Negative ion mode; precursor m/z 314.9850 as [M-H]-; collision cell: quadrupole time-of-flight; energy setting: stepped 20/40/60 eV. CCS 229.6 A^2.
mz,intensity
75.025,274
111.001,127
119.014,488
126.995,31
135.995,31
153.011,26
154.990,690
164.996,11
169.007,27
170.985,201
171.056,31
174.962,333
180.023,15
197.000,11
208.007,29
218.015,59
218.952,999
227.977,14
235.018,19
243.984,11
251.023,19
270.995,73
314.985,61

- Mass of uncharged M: 315.9921
- What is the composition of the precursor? C11H8ClN2O5S-
- Annotate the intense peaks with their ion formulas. 270.995 C10H8ClN2O3S-, 218.952 C7H4ClO4S-, 174.962 C6H4ClO2S-, 154.990 C7H4ClO2-, 126.995 C6H4ClO-, 119.014 C7H3O2-, 111.001 C6H4Cl-, 75.025 C6H3-
- m/z 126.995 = C6H4ClO-
- Neutral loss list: CO2 (carbon dioxide) to 270.995
- Assigned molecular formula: C11H9ClN2O5S
- Double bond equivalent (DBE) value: 8
- What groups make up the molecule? carboxylic acid, aniline nitrogen, sulfonamide, benzene ring, aryl chloride
- Structure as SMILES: Cc1oncc1NS(=O)(=O)c1ccc(C(=O)O)cc1Cl
